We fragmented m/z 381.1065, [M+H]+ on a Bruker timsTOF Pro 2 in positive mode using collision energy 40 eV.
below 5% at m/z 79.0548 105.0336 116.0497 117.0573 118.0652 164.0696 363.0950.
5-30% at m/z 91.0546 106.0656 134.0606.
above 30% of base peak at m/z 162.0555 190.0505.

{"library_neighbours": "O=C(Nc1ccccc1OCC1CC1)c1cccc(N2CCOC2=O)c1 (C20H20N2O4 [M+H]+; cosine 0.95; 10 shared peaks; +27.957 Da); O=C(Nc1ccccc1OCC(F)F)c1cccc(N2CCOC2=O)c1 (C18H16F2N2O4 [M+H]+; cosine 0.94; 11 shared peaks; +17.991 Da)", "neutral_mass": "380.0984", "candidate_formulas": "C18H15F3N2O4 (+2.2 ppm), C17H20ClF3O4 (-2.6 ppm), C12H16F3N6O3P (+4.9 ppm), C18H18ClF5O (+6.8 ppm), C15H25ClF4S2 (-7.9 ppm); 166 CHNOPSFCl formulas within 10 ppm", "formula": "C18H15F3N2O4", "fragments": "162.0555 C9H8NO2+, 134.0606 C8H8NO+, 118.0652 C8H8N+, 117.0573 C8H7N+, 106.0656 C7H8N+", "groups": "amide, carbamate, benzene ring, aryl fluoride", "smiles": "O=C(Nc1ccc(F)cc1OCC(F)F)c1cccc(N2CCOC2=O)c1", "name": "N-[2-(2,2-difluoroethoxy)-4-fluorophenyl]-3-(2-oxo-1,3-oxazolidin-3-yl)benzamide"}
